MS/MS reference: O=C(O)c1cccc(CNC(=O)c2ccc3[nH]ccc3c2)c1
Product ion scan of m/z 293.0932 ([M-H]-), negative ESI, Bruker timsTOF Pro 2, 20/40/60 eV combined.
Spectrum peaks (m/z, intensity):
Ion m/z	I(rel)	label
249.1037	100.0	C16H13N2O-
116.0504	54.2	C8H6N-
293.0941	44.6	C17H13N2O3-
115.0425	16.7	C8H5N-
141.0459	3.6	C9H5N2-
114.0344	3.5	C8H4N-
159.0563	2.0	C9H7N2O-
Collision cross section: 180.1
